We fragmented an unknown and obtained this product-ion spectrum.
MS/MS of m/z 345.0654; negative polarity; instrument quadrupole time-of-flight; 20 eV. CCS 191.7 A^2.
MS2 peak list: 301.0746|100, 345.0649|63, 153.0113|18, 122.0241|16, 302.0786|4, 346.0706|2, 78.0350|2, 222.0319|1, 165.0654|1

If [M-H]- is correct, the neutral compound is 345.0654 + 1.0073 = 346.0727 Da.
At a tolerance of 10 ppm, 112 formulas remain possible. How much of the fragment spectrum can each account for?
C12H12F2N4O6 +0.5 ppm, 96%
C17H15ClN2O4 +1.9 ppm, 96%
C16H15N2O5P +2.4 ppm, 96%
Fragment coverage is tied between C17H15ClN2O4 and C12H12F2N4O6; the assignment is C17H15ClN2O4 (+1.9 ppm, RDBE 11).
Here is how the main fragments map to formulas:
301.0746 C16H14ClN2O2-, loss of carbon dioxide (CO2)
153.0113 C8H6ClO-, loss of C9H8N2O3
122.0241 C6H4NO2-, loss of C11H10ClNO2
Proposed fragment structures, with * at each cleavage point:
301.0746 *c1ccc(C(=O)N2CCOC(c3ccc(Cl)cc3)C2)cn1
122.0241 *c1ccc(C(=O)O)nc1
Identification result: 5-[2-(4-chlorophenyl)morpholine-4-carbonyl]pyridine-2-carboxylic acid (C17H15ClN2O4) with SMILES O=C(O)c1ccc(C(=O)N2CCOC(c3ccc(Cl)cc3)C2)cn1.
